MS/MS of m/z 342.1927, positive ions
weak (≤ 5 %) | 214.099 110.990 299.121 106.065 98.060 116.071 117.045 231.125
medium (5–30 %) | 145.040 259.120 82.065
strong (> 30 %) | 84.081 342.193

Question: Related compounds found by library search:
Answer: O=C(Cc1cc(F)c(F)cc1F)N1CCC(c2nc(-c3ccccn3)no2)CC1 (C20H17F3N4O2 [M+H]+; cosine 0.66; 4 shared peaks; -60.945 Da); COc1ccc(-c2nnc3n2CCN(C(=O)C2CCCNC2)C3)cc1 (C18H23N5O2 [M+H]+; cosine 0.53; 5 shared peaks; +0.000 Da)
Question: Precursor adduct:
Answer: [M+H]+
Question: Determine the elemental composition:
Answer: C18H23N5O2
Question: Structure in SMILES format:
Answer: CN1CCCC1C(=O)NCC1CN(C(=O)c2n[nH]c3ccccc23)C1
Question: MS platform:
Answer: Bruker timsTOF Pro 2
Question: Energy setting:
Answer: stepped 20/40/60 eV
Question: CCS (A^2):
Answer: 175.8
